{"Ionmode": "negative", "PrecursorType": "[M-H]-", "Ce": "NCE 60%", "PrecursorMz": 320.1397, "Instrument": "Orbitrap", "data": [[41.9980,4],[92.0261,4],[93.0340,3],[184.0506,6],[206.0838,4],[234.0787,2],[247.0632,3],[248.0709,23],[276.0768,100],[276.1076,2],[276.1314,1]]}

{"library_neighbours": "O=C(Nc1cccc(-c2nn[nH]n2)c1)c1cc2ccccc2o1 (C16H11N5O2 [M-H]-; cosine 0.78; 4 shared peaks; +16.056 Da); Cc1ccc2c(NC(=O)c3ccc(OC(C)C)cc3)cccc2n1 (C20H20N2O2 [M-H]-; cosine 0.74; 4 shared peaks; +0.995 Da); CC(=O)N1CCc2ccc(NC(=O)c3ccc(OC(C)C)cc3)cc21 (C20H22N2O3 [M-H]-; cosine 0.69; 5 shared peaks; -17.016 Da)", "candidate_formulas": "C16H23ClF3N (-0.4 ppm), C19H19N3O2 (-2.3 ppm), C12H16FN9O (+2.5 ppm), C11H21ClFN7O (-3.2 ppm); 16 CHNOPSFCl formulas within 5 ppm", "formula": "C19H19N3O2", "fragments": "276.0768 C16H10N3O2-; 184.0506 C10H6N3O-; 41.9980 CNO-", "smiles": "CC(C)Oc1ccc(C(=O)Nc2cccc(-c3ccn[nH]3)c2)cc1"}
